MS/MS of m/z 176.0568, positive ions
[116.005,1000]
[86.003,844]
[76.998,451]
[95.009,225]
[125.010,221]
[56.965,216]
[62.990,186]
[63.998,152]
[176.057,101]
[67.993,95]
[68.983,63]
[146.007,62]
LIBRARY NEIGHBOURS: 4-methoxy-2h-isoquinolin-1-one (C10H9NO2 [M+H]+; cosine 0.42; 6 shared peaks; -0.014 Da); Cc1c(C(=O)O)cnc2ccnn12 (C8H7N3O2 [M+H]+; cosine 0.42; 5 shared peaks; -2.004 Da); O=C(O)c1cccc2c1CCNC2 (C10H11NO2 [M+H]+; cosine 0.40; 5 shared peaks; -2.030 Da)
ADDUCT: [M+H]+
FORMULA: C7H5N5O
CLASS: Organoheterocyclic compounds > Pyrrolopyrimidines
NP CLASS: Alkaloids > Pseudoalkaloids
SMILES: N#Cc1c[nH]c2[nH]c(N)nc(=O)c12
NAME: 2-AMINO-4-OXO-4,7-DIHYDRO-3H-PYRROLO[2,3-D]PYRIMIDINE-5-CARBONITRILE
REPORTED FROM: Streptomyces qinglanensis, Escherichia coli
INSTRUMENT: Orbitrap ID-X, MSn scans merged into one pseudo-MS2
COLLISION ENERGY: stepped or merged NCE 20/40/45/60
